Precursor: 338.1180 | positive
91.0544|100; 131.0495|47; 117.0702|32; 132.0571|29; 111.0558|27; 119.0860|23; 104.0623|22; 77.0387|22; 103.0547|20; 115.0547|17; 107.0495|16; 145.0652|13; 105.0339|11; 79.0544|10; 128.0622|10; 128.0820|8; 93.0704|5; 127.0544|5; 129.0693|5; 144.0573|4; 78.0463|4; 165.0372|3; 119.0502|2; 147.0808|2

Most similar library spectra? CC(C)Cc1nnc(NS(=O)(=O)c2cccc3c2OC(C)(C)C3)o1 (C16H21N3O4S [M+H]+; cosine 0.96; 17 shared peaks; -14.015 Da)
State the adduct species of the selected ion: [M+H]+
Which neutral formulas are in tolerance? C15H25ClFNS2 (+1.9 ppm), C15H19N3O4S (+3.3 ppm), C17H20ClNO4 (+7.8 ppm), C12H20F5NO2S (-8.2 ppm), C11H21FN5O2PS (-9.0 ppm); 69 CHNOPSFCl formulas within 10 ppm
MolecularFormula: C15H19N3O4S
Precursor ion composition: C15H20N3O4S+
What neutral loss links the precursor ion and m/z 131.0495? C6H13N3O3S
Which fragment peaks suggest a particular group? 91.0544 = benzyl/tropylium, 77.0387 = phenyl
Compound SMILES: CCCc1nnc(NS(=O)(=O)c2cccc3c2OC(C)(C)C3)o1
MS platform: Bruker timsTOF Pro 2
Which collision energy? 60 eV
Collision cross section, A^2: 175.1
